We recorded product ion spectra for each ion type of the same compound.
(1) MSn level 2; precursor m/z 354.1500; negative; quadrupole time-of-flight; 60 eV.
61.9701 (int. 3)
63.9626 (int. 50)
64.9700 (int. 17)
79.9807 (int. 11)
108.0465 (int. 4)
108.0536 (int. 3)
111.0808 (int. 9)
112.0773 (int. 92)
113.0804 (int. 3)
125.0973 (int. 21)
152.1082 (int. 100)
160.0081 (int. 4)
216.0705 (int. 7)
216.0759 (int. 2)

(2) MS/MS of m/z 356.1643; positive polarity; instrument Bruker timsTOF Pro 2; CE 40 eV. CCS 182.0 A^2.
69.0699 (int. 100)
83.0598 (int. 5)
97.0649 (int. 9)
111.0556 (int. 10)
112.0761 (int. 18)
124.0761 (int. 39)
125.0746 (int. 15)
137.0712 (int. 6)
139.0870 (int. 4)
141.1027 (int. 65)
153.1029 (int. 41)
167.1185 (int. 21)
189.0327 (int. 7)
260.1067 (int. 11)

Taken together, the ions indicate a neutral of 355.1573 from 354.1500 as [M-H]-; 355.1570 from 356.1643 as [M+H]+.
1. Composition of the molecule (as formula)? C16H25N3O4S
2. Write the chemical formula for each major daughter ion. from the [M+H]+ precursor, 260.1067 C10H18N3O3S+; 141.1027 C7H13N2O+; 124.0761 C7H10NO+; 112.0761 C6H10NO+; 69.0699 C5H9+
3. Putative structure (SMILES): C1(S(=O)(=O)NCc2cc(C(C)C)no2)CN(C(=O)C2CCCC2)C1
